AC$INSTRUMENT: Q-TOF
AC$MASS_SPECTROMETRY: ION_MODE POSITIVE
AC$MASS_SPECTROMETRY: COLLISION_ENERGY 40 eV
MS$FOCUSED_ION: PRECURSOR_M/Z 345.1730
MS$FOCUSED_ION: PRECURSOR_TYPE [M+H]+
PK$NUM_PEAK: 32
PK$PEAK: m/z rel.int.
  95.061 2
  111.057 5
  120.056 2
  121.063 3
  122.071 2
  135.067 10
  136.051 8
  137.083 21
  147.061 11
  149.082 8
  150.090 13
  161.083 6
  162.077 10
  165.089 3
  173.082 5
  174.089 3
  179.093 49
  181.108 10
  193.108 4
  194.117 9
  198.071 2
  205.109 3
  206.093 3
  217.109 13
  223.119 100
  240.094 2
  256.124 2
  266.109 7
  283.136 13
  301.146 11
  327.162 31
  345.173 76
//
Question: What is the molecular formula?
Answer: C18H21FN4O2
Question: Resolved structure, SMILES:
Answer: C1CN(c2nccc(N3CC(O)CC3c3cccc(F)c3)n2)CCO1
